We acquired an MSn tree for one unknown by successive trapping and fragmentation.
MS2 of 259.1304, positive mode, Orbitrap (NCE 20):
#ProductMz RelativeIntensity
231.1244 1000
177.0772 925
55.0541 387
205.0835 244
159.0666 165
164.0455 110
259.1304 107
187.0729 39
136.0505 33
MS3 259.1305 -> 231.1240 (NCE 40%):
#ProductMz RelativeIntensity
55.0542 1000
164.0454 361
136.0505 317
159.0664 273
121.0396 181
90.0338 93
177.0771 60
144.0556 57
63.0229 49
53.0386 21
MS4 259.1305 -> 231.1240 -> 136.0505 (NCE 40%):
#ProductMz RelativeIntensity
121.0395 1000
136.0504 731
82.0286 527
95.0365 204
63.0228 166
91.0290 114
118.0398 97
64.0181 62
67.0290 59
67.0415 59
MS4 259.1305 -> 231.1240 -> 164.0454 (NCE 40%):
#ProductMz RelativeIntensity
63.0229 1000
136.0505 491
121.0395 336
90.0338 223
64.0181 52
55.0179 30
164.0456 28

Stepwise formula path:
C12H15N6O+ -(N2)-> C12H15N4O+
How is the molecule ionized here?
[M+H]+
Candidate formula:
C12H14N6O
Proposed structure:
CN(C(=O)c1ccc(-c2nn[nH]n2)cn1)C1CCC1
